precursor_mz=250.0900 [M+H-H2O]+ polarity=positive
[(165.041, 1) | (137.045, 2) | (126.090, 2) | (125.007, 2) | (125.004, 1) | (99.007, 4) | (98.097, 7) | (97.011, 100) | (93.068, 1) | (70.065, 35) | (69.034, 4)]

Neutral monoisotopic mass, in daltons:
267.0929
Formulas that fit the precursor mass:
C11H11F2N5O (+0.5 ppm), C13H17NO3S (+1.4 ppm), C7H18N5O2PS (+5.3 ppm), C9H16F2N3O2P (-5.7 ppm), C11H14FN5S (-7.9 ppm); 17 CHNOPSFCl formulas within 10 ppm
Give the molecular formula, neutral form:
C13H17NO3S
Tentative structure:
CC(CN(C(=O)Cc1ccsc1)C1CC1)C(=O)O
Instrument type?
Bruker timsTOF Pro 2
Energy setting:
40 eV
CCS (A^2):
151.8
